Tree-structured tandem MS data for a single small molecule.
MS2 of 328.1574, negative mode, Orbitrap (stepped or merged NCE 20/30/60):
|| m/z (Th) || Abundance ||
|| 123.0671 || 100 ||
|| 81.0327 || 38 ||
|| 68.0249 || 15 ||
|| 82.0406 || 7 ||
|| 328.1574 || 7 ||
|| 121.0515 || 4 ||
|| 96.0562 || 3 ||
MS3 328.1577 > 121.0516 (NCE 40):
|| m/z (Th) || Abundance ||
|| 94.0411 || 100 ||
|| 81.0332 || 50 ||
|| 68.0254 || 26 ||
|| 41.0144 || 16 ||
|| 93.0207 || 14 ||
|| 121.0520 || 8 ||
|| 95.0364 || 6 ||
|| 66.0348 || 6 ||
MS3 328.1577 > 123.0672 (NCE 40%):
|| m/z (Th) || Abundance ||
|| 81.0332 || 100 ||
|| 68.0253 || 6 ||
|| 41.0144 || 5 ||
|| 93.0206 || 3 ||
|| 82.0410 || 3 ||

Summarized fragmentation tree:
C17H19FN5O- -(C12H14FNO)-> C5H5N4-
C17H19FN5O- -(C12H12FNO)-> C5H7N4-
Ion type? [M-H]-
What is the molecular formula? C17H20FN5O
Structural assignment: O=C(NCC1(Cc2ccc(F)cc2)CC1)N1CCn2ncnc2C1
Name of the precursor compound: N-({1-[(4-fluorophenyl)methyl]cyclopropyl}methyl)-5H,6H,7H,8H-[1,2,4]triazolo[1,5-a]pyrazine-7-carboxamide
